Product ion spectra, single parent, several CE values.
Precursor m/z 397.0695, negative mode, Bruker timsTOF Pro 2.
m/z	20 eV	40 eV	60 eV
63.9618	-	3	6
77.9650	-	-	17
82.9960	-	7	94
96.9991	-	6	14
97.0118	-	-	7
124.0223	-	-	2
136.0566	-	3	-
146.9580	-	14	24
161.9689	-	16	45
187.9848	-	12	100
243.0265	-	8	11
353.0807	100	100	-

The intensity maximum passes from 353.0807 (C16H18FN2O2S2-) at low energy to 187.9848 (C6H6NO2S2-) at high energy.
- What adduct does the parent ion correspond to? [M-H]-
- Neutral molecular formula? C17H19FN2O4S2
- Proposed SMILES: O=C(O)C(c1ccc(F)cc1)N1CCC(NS(=O)(=O)c2cccs2)CC1
